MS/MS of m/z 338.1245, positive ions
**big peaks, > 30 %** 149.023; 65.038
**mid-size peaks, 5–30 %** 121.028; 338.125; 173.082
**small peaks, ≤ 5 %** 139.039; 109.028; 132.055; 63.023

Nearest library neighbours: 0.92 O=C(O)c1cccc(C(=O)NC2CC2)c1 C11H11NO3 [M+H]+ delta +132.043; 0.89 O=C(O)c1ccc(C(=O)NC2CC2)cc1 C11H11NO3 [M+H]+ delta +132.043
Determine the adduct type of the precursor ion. [M+H]+
What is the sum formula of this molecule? C17H15N5O3
Fragment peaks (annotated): 149.023 C8H5O3+; 121.028 C7H5O2+; 65.038 C5H5+
Inferred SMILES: Cn1cc(-c2nccnc2CNC(=O)c2ccc3c(c2)OCO3)cn1
MS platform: Orbitrap ID-X, MSn scans merged into one pseudo-MS2
Energy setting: NCE 20/30/40/60 merged
